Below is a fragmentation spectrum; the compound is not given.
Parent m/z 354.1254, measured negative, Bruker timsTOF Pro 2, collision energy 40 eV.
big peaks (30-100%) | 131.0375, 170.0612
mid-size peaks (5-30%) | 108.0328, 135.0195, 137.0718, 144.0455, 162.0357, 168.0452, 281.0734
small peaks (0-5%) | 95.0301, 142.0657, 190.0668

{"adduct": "[M-H]-", "formula": "C19H18FN3O3", "smiles": "CCn1cc(NC(=O)CCc2ncc(-c3ccccc3F)o2)ccc1=O"}
